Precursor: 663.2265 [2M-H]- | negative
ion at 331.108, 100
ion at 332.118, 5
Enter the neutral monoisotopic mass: 332.1172. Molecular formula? C17H17FN2O4. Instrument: Bruker timsTOF Pro 2. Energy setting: 20 eV. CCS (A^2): 239.7.
